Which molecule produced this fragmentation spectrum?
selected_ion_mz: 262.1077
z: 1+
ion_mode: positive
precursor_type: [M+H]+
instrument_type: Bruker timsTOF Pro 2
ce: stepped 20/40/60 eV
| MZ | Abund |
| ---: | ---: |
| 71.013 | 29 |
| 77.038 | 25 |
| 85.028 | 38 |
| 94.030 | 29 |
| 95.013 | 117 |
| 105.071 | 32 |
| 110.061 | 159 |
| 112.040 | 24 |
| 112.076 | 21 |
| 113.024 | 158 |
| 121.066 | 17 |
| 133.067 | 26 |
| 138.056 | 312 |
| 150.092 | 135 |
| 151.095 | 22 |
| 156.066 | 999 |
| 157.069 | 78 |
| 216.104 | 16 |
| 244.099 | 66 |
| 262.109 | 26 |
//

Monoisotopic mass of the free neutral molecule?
261.1001
What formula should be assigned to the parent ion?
C14H16NO4+
Note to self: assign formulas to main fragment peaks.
156.066 C7H10NO3+, 138.056 C7H8NO2+, 110.061 C6H8NO+
Give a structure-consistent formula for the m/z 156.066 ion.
C7H10NO3+
Loss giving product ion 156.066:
C7H6O
Molecular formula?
C14H15NO4
Equivalents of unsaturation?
8
Functional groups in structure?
carboxylic acid, amide, benzene ring
Which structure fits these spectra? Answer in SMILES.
C1COc2ccccc2CN1C(=O)C1CC1C(=O)O
